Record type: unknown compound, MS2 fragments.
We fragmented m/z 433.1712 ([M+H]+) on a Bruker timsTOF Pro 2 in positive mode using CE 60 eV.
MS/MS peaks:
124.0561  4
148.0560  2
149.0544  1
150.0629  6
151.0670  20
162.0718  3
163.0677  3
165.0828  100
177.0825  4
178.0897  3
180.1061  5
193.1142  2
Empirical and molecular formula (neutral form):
C21H25FN4O3S
Key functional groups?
amide, aniline nitrogen, sulfonamide, benzene ring, aryl fluoride
Write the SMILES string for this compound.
c1(S(N)(=O)=O)ccc2c(c1)CC(C)N2C(=O)CN1CCCN(C)c2ccc(F)cc21
